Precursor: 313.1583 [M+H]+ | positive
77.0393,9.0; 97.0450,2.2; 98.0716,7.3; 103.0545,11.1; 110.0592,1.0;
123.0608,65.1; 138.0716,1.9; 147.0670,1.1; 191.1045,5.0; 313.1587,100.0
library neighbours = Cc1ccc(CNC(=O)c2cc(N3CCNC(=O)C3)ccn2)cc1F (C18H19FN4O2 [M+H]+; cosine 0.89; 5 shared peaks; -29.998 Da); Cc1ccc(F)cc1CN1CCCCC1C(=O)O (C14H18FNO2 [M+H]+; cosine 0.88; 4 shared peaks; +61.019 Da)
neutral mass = 312.1499
formula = C16H17FN6
diagnostic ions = 77.0393 = phenyl
groups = benzene ring; pyrazole; pyrimidine; aryl fluoride
smiles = Cc1cc(N)n(-c2cc(NCc3ccc(C)c(F)c3)ncn2)n1
name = 6-(5-amino-3-methyl-1H-pyrazol-1-yl)-N-[(3-fluoro-4-methylphenyl)methyl]pyrimidin-4-amine
instrument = Bruker timsTOF Pro 2
collision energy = stepped 20/40/60 eV
ccs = 175.8
